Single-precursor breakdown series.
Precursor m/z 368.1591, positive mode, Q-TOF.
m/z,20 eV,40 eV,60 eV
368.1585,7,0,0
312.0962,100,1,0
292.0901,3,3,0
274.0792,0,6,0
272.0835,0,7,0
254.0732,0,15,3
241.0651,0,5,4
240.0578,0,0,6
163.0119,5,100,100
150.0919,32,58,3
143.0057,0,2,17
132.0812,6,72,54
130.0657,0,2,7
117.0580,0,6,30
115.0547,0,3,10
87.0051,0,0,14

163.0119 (C5H2F3N2O+) becomes the base peak at high energy, while 312.0962 (C14H13F3N3O2+) holds that role at low energy.
1. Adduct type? [M+H]+
2. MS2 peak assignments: 312.0962 C14H13F3N3O2+, 254.0732 C11H10F2N3O2+, 163.0119 C5H2F3N2O+, 150.0919 C9H12NO+, 143.0057 C5HF2N2O+, 132.0812 C9H10N+, 115.0547 C9H7+
3. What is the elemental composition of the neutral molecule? C18H20F3N3O2
4. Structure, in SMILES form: CC(C)(C)n1ncc(C(=O)N2CC(CO)c3ccccc32)c1C(F)(F)F
